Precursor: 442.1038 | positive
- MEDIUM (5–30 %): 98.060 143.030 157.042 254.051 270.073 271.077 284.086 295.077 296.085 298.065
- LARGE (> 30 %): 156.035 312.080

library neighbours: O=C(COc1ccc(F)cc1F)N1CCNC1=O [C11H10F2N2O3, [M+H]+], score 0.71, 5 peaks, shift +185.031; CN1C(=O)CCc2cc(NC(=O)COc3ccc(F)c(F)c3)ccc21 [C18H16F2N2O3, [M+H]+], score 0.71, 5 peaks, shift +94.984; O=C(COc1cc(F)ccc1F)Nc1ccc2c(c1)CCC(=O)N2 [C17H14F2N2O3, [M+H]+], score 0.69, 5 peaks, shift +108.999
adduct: [M+H]+
candidate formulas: C18H20ClF4NO5 (-0.2 ppm), C15H23ClF2N5O2PS (-0.3 ppm), C22H17F2N3O3S (+1.5 ppm), C25H13F6N (+3.0 ppm), C23H24NO2PS2 (-4.7 ppm); 145 CHNOPSFCl formulas within 5 ppm
formula: C22H17F2N3O3S
rdbe: 15
smiles: Cc1nc2scc(-c3cccc(NC(=O)COc4ccc(F)cc4F)c3)n2c(=O)c1C
instrument: Orbitrap ID-X
collision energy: NCE 45%
